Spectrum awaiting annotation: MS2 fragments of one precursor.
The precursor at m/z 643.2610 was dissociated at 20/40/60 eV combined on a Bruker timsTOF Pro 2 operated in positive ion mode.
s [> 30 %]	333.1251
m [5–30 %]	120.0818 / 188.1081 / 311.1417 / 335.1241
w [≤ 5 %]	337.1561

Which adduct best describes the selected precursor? [2M+Na]+. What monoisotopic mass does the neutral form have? 310.1351. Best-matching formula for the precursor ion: C30H44N4NaO6S2+. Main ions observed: 120.0818 C8H10N+. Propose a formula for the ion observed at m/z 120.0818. C8H10N+. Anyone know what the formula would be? C15H22N2O3S. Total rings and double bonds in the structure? 6. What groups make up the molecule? amide, sulfonamide, benzene ring. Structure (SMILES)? CC(C)NS(=O)(=O)Cc1ccccc1CNC(=O)C1CC1.
